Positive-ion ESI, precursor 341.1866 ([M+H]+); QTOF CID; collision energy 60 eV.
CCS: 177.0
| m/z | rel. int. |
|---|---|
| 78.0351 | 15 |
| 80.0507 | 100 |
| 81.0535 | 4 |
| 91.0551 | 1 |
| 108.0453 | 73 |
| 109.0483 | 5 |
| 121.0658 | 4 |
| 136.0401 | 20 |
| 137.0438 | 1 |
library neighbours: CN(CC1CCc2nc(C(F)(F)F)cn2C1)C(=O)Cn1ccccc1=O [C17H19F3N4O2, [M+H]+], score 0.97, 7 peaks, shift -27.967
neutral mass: 340.1787
candidate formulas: C20H24N2O3 (+1.9 ppm), C19H29ClO3 (-3.5 ppm), C15H30F2N2S2 (-7.4 ppm); 41 CHNOPSFCl formulas within 10 ppm
formula: C20H24N2O3
fragments: 136.0401 C7H6NO2+, 121.0658 C8H9O+, 108.0453 C6H6NO+, 80.0507 C5H6N+, 78.0351 C5H4N+
groups: amide, methoxy, benzene ring, pyridine
smiles: COc1ccc(C2CCCCCN2C(=O)Cn2ccccc2=O)cc1
